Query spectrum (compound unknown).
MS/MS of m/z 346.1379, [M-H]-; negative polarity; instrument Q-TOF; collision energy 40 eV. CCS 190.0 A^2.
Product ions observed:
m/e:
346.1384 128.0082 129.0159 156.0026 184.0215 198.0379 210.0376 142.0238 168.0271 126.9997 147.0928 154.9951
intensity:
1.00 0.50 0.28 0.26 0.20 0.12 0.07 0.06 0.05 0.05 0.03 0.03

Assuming [M-H]-, subtracting the adduct gives 346.1379 + 1.0073 = 347.1452 Da for the neutral.
formula_candidates=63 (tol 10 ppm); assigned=C18H19F2N3O2; error=+1.9 ppm; rdbe=10
How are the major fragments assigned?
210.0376 C10H6F2NO2-, loss of C8H12N2
198.0379 C9H6F2NO2-, loss of C9H12N2
184.0215 C8H4F2NO2-, loss of C10H14N2
168.0271 C8H4F2NO-, loss of C10H14N2O
129.0159 C6H3F2O-, loss of C12H15N3O
Likely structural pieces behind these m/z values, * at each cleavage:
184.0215 *CN(*)C(=O)c1cc(F)c(O)c(F)c1
129.0159 *c1cc(F)c(O)c(F)c1
Formula C18H19F2N3O2 - structure c1(N2CCN(C(=O)c3cc(F)c(O)c(F)c3)C(C)C2)cccc(C)n1.
